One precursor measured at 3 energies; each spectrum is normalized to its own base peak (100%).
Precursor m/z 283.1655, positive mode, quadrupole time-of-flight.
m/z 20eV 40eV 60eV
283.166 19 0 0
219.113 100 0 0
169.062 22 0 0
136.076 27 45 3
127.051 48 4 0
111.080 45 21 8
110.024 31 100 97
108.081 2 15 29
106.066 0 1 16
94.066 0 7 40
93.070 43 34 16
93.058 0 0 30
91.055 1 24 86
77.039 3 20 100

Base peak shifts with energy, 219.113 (C12H15N2O2+) first, then 77.039 (C6H5+) at the top of the ramp.
What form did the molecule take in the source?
[M+H]+
For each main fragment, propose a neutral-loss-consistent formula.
219.113 C12H15N2O2+, 169.062 C7H9N2O3+, 136.076 C8H10NO+, 127.051 C5H7N2O2+, 111.080 C7H11O+, 110.024 C5H4NO2+, 108.081 C7H10N+, 106.066 C7H8N+
Composition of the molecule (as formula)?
C14H22N2O4
Which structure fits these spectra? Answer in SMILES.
CCOC1CC(CO)(NC(=O)c2cc(C)on2)C1(C)C
